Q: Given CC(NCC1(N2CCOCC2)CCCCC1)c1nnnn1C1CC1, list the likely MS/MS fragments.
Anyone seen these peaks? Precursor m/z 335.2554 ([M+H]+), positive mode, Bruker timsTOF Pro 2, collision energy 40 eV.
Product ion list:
**S (30-100%)** 95.086 [C7H11+] 138.128 [C9H16N+] 182.154 [C11H20NO+]
**M (5-30%)** 67.055 [C5H7+] 88.076 [C4H10NO+] 93.070 [C7H9+] 100.076 [C5H10NO+] 111.067 [C4H7N4+] 168.139 [C10H18NO+]
**W (0-5%)** 110.097 [C7H12N+] 140.144 [C9H18N+] 177.139 [C11H17N2+] 220.181
CCS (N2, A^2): 179.4
